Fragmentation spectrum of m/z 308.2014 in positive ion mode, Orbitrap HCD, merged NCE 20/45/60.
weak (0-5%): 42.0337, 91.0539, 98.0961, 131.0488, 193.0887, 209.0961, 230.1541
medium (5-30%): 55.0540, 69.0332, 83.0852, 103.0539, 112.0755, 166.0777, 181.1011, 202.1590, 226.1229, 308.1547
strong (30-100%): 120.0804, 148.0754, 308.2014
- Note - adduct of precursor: [M+H]+
- Formula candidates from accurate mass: C13H27ClFN5 (+0.7 ppm), C21H25NO (+1.7 ppm), C11H23F2N7O (+3.0 ppm), C13H29N3O3S (+3.8 ppm), C11H26FN7S (-4.3 ppm); 6 CHNOPSFCl formulas within 5 ppm
- Neutral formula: C21H25NO
- Ion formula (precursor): C21H26NO+
- Identify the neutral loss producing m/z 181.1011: C7H13NO
- What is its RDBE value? 10
- Write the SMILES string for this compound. CC(C(=O)NC1CCCCC1)(c1ccccc1)c1ccccc1
